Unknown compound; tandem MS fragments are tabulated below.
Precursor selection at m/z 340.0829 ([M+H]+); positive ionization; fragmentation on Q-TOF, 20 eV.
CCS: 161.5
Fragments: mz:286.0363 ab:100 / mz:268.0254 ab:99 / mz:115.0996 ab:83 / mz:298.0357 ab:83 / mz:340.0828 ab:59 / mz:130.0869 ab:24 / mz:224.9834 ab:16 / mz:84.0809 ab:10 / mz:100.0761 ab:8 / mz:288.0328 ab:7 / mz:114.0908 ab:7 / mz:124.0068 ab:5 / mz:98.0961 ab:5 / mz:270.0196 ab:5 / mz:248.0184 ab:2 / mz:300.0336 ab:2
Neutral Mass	339.0752
Precursor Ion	C13H17F3NO4S+
Fragments	298.0357 C10H11F3NO4S+; 288.0328 C12H9F3NO2S+; 286.0363 C9H11F3NO4S+; 268.0254 C9H9F3NO3S+; 224.9834 C7H4F3O3S+; 115.0996 C6H13NO+; 100.0761 C5H10NO+; 84.0809 C5H10N+
Formula	C13H16F3NO4S
Smiles	CCC1CN(S(=O)(=O)c2ccccc2OC(F)(F)F)CCO1
